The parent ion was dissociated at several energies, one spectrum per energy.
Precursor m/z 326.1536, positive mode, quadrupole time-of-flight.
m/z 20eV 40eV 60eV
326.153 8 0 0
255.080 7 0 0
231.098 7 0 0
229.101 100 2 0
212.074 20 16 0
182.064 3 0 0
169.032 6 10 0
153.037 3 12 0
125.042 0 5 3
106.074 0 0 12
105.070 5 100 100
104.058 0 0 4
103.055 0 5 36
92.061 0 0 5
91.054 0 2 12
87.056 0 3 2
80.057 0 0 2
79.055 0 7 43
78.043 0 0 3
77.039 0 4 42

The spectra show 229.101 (C10H17N2O2S+) as the strongest signal at low energy, with 105.070 (C8H9+) taking its place at high energy.
- Which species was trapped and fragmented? [M+H]+
- Annotated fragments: 229.101 C10H17N2O2S+; 212.074 C10H14NO2S+; 153.037 C8H9OS+; 105.070 C8H9+; 103.055 C8H7+; 91.054 C7H7+; 77.039 C6H5+
- What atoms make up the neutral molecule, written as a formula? C15H23N3O3S
- Write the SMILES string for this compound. Cc1ccc(C)c(S(=O)(=O)NCCNC(=O)NCC2CC2)c1
- Known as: 3-(cyclopropylmethyl)-1-[2-(2,5-dimethylbenzenesulfonamido)ethyl]urea
